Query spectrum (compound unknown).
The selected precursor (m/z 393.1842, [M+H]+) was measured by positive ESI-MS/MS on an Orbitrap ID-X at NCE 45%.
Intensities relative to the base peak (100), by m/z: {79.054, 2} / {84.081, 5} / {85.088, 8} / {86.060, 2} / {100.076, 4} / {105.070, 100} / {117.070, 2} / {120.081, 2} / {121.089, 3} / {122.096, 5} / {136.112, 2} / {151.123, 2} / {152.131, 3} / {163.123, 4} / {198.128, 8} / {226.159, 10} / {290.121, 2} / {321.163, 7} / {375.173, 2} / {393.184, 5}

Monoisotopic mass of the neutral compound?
392.1770
Which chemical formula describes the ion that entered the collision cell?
C20H29N2O4S+
Structurally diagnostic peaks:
100.076 = methylene-morpholinium; 84.081 = tetrahydropyridinium (piperidine type)
Molecular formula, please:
C20H28N2O4S
Detected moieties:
lactam; sulfonamide; benzene ring; piperidine; morpholine; pyrrolidine
Molecular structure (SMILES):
CC1OC2(CC3CCC(C2)N3S(=O)(=O)CCc2ccccc2)CN(C)C1=O
